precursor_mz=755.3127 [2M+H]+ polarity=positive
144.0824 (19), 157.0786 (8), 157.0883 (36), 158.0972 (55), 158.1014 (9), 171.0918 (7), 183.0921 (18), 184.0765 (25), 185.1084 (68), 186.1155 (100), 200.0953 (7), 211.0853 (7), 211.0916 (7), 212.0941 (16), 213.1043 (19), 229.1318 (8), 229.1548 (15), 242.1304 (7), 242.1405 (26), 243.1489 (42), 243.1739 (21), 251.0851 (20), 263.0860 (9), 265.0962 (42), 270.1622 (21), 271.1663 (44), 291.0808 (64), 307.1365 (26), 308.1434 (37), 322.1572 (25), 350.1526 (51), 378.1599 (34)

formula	C17H23N5O3S
fragments	242.1405 C13H16N5+; 183.0921 C12H11N2+
smiles	CCCNC(=O)c1nnn(-c2cccc3c2CCN(S(C)(=O)=O)C3)c1C
instrument	Bruker timsTOF Pro 2
collision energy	60 eV
ccs	262.9
